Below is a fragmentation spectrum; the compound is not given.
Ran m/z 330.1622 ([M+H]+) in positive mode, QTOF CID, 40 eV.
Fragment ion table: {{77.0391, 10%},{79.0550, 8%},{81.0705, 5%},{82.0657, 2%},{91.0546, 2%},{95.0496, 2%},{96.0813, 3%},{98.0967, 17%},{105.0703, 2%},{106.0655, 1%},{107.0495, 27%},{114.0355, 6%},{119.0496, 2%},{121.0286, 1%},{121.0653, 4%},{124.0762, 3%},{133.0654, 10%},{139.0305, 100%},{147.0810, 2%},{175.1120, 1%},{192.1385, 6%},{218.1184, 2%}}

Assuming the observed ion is [M+H]+, M is 330.1622 - 1.0073 = 329.1549 Da.
41 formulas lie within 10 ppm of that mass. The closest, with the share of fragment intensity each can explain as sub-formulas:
C15H21F2N3O3 -0.5 ppm, 100%
C19H24NO2P +1.4 ppm, 100%
C18H20FN3O2 +2.9 ppm, 100%
C18H20FN3O2 and C15H21F2N3O3 explain the fragments about equally well. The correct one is C18H20FN3O2 (+2.9 ppm, RDBE 10).
So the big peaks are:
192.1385 C12H18NO+, loss of C6H3FN2O
139.0305 C6H4FN2O+, loss of C12H17NO
121.0653 C8H9O+, loss of C10H12FN3O
107.0495 C7H7O+, loss of C11H14FN3O
98.0967 C6H12N+, loss of C12H9FN2O2
81.0705 C6H9+, loss of C12H12FN3O2
77.0391 C6H5+, loss of C12H16FN3O2; phenyl
The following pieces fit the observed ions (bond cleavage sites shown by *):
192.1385 *N1CCC(COc2ccccc2)CC1
139.0305 *C(=O)Nc1ccncc1F
121.0653 *C(*)COc1ccccc1
107.0495 *COc1ccccc1
Matched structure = N-(3-fluoropyridin-4-yl)-4-(phenoxymethyl)piperidine-1-carboxamide, C18H20FN3O2, O=C(Nc1ccncc1F)N1CCC(COc2ccccc2)CC1
